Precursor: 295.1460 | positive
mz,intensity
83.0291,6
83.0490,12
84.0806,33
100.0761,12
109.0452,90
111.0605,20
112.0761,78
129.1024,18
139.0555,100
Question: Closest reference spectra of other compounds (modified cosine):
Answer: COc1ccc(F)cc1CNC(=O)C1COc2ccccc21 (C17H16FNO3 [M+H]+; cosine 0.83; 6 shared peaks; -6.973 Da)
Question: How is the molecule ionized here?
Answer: [M+H]+
Question: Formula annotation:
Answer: C15H19FN2O3
Question: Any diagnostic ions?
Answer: 109.0452 = fluorobenzyl
Question: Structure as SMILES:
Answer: COc1ccc(F)cc1CC(=O)N1CC(C)C(C(N)=O)C1
Question: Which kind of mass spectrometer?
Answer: Bruker timsTOF Pro 2
Question: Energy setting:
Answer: 40 eV
Question: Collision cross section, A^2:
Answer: 166.1
